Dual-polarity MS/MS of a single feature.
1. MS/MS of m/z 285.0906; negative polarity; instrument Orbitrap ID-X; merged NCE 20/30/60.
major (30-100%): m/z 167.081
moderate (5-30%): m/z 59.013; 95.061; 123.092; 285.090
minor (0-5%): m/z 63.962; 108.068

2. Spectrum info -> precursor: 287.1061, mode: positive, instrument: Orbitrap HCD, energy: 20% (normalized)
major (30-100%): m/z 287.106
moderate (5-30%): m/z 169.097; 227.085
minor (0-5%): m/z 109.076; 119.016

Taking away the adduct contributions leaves 286.0979 from 285.0906 as [M-H]-, 286.0988 from 287.1061 as [M+H]+.
Q: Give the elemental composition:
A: C12H18N2O4S
Q: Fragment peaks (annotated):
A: from the [M-H]- precursor, 167.081 C8H11N2O2-, 123.092 C7H11N2-, 95.061 C5H7N2-, 59.013 C2H3O2-
Q: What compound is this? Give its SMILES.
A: Cc1nn(C2CCS(=O)(=O)C2)c(C)c1CCC(=O)O
